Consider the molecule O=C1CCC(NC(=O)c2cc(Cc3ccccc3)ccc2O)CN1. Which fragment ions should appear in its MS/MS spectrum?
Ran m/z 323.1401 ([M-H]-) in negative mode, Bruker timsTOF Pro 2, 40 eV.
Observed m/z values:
INTENSE, 30-100%: 183.0818
MODERATE, 5-30%: 323.1410 113.0725 226.0871 208.0768 206.0614 105.0354
FAINT, 0-5%: 77.0405
